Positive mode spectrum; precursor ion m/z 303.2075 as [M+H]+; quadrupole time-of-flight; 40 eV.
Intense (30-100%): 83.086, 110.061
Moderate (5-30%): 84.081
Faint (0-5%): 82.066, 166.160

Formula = C18H26N2O2
Groups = amide; pyridine; piperidine
Smiles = Cc1cnccc1OC1CCN(C(=O)C(C)(C)C2CC2)CC1
